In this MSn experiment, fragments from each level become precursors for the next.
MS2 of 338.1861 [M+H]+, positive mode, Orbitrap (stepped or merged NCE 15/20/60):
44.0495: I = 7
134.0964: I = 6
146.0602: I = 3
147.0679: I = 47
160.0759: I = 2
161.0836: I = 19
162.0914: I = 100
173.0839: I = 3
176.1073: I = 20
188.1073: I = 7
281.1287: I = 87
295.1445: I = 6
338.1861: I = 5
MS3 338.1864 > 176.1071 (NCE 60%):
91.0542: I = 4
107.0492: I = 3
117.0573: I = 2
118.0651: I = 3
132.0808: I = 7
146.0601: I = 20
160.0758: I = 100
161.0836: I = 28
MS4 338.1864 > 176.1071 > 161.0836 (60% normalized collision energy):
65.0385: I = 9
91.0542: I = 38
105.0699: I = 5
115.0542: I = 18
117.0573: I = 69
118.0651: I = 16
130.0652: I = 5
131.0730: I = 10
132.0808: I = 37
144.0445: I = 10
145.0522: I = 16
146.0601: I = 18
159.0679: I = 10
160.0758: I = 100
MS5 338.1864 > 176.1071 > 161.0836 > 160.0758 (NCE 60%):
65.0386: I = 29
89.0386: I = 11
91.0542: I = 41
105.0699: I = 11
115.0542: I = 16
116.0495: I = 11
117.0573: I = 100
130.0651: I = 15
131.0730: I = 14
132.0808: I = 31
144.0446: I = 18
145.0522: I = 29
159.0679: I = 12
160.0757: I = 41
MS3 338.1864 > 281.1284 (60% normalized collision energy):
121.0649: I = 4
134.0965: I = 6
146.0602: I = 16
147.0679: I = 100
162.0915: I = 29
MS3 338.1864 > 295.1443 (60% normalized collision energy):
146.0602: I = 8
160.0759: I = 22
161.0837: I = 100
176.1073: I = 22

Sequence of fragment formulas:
C20H24N3O2+ -(C9H10N2O)-> C11H14NO+ -(CH3)-> C10H11NO+ -(H)-> C10H10NO+
C20H24N3O2+ -(C3H7N)-> C17H17N2O2+
C20H24N3O2+ -(C2H5N)-> C18H19N2O2+
FORMULA: C20H23N3O2
CLASS: Pyrroloindoles
SMILES: CN1CCC2(C)c3cc(OC(=O)Nc4ccccc4)ccc3N(C)C12
NAME: Phenserine
